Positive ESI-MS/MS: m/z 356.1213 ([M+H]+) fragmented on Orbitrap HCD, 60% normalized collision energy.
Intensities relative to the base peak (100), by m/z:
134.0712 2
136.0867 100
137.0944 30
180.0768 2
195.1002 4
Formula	C16H16F3N3O3
Rdbe	9
Smiles	COC(=O)C1CCc2nnc(COc3cccc(C(F)(F)F)c3)n2C1
